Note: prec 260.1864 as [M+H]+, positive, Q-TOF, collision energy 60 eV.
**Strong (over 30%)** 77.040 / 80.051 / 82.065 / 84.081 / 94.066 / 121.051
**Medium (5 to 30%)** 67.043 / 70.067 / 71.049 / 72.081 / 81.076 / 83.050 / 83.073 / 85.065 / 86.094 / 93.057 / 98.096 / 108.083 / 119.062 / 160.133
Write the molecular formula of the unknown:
C13H25NO4
Structure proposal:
COCC1CN(C(=O)CC(C)(C)O)CC(C)(C)O1
